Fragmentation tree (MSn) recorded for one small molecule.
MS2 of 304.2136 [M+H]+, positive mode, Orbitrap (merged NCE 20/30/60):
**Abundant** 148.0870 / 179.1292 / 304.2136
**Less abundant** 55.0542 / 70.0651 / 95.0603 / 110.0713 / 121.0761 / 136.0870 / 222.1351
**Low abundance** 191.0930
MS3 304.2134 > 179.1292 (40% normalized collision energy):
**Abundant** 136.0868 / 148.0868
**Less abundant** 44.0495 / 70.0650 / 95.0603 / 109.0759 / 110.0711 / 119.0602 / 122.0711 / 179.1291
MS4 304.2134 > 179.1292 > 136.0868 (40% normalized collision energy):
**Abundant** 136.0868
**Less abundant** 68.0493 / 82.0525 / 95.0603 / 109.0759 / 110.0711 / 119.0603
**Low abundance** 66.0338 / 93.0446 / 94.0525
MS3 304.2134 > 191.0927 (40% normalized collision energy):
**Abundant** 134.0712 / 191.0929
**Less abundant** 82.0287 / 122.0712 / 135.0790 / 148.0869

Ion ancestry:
C16H26N5O+ -(C7H11NO)-> C9H15N4+ -(C2H5N)-> C7H10N3+
C16H26N5O+ -(C7H15N)-> C9H11N4O+
FORMULA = C16H25N5O
SMILES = Cc1ccc(N2CC(N(C)C(=O)NC3CCCCC3)C2)nn1
